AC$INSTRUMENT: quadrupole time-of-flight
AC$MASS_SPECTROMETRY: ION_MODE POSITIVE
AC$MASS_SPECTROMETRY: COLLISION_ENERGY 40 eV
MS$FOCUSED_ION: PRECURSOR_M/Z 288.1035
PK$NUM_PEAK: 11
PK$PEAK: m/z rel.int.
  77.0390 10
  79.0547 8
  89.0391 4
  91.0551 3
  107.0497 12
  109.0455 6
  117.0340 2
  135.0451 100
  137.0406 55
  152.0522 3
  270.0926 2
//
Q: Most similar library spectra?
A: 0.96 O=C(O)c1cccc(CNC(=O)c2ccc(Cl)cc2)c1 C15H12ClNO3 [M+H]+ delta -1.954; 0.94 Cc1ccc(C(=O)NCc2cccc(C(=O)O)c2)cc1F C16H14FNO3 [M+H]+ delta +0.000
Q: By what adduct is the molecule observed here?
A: [M+H]+
Q: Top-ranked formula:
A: C16H14FNO3
Q: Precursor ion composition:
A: C16H15FNO3+
Q: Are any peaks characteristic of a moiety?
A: 109.0455 = fluorobenzyl, 77.0390 = phenyl
Q: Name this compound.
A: 3-{[(2-fluoro-5-methylphenyl)formamido]methyl}benzoic acid
Q: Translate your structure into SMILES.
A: Cc1ccc(F)c(C(=O)NCc2cccc(C(=O)O)c2)c1
